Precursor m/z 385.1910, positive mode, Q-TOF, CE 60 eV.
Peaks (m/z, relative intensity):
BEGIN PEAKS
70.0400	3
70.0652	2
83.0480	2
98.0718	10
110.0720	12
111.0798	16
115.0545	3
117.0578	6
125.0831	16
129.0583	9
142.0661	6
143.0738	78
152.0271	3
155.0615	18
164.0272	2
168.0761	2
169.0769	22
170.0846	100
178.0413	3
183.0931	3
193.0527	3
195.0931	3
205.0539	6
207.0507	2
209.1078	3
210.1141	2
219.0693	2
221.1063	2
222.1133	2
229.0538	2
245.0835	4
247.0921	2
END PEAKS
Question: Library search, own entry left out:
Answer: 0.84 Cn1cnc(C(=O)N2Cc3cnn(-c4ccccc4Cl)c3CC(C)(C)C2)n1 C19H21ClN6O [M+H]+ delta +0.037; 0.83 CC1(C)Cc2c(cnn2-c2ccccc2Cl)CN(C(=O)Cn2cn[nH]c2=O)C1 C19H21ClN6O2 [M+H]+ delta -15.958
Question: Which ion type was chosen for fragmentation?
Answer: [M+H]+
Question: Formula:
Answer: C20H25ClN6
Question: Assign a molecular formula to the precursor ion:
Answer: C20H26ClN6+
Question: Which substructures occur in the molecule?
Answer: tertiary amine, benzene ring, pyrazole, aryl chloride
Question: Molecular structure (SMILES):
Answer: CCc1nc(CN2Cc3cnn(-c4ccccc4Cl)c3CC(C)(C)C2)n[nH]1
